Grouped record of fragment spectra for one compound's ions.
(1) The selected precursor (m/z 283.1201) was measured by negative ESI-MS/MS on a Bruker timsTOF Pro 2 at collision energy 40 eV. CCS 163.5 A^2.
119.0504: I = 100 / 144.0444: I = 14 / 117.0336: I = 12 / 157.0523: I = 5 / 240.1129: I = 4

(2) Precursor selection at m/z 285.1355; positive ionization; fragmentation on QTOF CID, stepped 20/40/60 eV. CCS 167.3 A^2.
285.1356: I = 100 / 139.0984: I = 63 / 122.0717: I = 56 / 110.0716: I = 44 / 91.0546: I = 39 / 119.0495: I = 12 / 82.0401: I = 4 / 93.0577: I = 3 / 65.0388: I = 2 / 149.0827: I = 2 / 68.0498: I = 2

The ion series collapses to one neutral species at 284.1274 from 283.1201 as [M-H]-; 284.1282 from 285.1355 as [M+H]+.
Q: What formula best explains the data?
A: C15H16N4O2
Q: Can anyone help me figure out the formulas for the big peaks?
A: from the [M+H]+ precursor, 139.0984 C6H11N4+, 122.0717 C6H8N3+, 119.0495 C8H7O+, 110.0716 C5H8N3+, 91.0546 C7H7+
Q: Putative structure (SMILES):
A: C(=O)(NCc1nnc2n1CCC2)C1Cc2ccccc2O1
